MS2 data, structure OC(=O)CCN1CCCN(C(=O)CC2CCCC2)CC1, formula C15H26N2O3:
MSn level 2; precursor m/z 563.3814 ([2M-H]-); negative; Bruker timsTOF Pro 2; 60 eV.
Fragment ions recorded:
Tall: 140.1086 [C8H14NO-] / 181.1352 [C10H17N2O-] / 209.1665 [C12H21N2O-] / 281.1880 [C15H25N2O3-]
Medium: 109.0659 [C7H9O-] / 126.0930 [C7H12NO-] / 171.1143 [C8H15N2O2-] / 183.1504 [C10H19N2O-]
Short: 99.0928 [C5H11N2-] / 152.1085 [C9H14NO-]
